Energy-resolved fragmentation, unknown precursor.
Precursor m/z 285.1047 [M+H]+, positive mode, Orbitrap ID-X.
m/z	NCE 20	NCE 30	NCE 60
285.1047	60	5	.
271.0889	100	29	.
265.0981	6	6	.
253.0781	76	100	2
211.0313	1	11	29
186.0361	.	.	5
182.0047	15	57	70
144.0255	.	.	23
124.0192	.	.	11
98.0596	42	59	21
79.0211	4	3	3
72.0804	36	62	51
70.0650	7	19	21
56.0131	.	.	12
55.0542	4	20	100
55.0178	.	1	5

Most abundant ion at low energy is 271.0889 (C12H13F2N2O3+); at high energy it is 55.0542 (C4H7+).
- Key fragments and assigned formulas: 271.0889 C12H13F2N2O3+; 253.0781 C12H11F2N2O2+; 211.0313 C9H5F2N2O2+; 182.0047 C8H2F2NO2+; 144.0255 C6H4F2NO+; 98.0596 C5H8NO+; 72.0804 C4H10N+; 70.0650 C4H8N+
- Which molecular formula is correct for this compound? C13H14F2N2O3
- Structure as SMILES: COC(=O)c1c(F)ccc(NC(=O)N2CCCC2)c1F
